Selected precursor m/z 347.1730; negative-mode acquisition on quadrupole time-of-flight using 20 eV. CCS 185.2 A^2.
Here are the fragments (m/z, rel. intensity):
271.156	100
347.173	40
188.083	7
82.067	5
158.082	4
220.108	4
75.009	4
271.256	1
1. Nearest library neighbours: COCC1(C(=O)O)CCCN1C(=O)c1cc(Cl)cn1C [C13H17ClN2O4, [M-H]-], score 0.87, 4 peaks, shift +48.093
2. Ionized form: [M-H]-
3. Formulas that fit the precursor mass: C17H24N4O4 (+1.5 ppm), C14H25FN4O5 (-1.8 ppm), C10H21FN10O3 (+5.9 ppm); 38 CHNOPSFCl formulas within 10 ppm
4. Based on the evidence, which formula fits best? C17H24N4O4
5. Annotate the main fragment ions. 271.156 C15H19N4O-, 188.083 C10H10N3O-, 158.082 C7H12NO3-, 82.067 C5H8N-
6. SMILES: COCC1(C(=O)O)CCCN1C(=O)C1CCN(c2cnccn2)CC1
